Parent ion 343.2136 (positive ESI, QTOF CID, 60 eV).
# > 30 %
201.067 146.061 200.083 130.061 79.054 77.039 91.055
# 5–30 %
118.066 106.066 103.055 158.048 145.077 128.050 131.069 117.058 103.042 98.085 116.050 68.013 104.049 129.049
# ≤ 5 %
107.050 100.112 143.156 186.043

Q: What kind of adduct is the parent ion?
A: [M+H]+
Q: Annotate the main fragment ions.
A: 201.067 C11H9N2O2+; 200.083 C11H10N3O+; 91.055 C7H7+; 79.054 C6H7+; 77.039 C6H5+
Q: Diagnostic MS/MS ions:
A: 77.039 = phenyl
Q: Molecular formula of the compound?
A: C19H26N4O2
Q: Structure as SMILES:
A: Cc1ccc(-n2[nH]c(C(=O)N3CCN(C)CC3C(C)C)cc2=O)cc1
